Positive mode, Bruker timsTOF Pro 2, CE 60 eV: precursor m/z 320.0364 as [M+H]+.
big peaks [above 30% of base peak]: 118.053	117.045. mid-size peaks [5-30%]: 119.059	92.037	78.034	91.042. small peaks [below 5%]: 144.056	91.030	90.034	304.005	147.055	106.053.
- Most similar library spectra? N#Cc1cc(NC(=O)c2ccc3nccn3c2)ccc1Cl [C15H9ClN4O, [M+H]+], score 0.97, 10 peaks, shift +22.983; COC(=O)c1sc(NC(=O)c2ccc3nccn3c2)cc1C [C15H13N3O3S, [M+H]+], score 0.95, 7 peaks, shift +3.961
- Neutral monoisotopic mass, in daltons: 319.0279
- Elemental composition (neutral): C15H11Cl2N3O
- Mass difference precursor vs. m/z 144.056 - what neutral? C7H6Cl2O
- Structure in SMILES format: CN(C(=O)c1ccc2nccn2c1)c1cc(Cl)cc(Cl)c1
